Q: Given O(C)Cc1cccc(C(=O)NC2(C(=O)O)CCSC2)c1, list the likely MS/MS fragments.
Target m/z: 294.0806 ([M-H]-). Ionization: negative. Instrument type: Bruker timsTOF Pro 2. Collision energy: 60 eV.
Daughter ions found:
89.040;39
121.066;100
133.064;9
157.053;12
163.077;83
171.067;7
172.077;5
204.101;5
Collision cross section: 174.8
